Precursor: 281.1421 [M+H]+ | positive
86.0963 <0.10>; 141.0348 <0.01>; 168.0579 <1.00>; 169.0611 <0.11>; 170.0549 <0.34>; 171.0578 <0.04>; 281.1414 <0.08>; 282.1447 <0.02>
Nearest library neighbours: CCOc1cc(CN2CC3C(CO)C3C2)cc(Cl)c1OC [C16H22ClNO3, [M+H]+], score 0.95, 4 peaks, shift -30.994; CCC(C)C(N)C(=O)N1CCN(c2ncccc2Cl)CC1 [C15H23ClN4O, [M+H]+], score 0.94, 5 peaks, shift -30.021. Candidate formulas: C15H21ClN2O (+2.1 ppm), C13H26ClO2P (-3.8 ppm), C8H15F3N8 (-8.4 ppm), C11H25N2O2PS (-9.3 ppm); 21 CHNOPSFCl formulas within 10 ppm. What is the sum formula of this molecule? C15H21ClN2O. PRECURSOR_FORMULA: C15H22ClN2O+. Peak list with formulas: 168.0579 C9H11ClN+, 86.0963 C5H12N+. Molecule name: 2-[(4-chloro-2-methylphenyl)amino]-N-cyclopentylpropanamide. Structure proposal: Cc1cc(Cl)ccc1NC(C)C(=O)NC1CCCC1. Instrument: Bruker timsTOF Pro 2. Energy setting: 20 eV. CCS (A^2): 171.3.
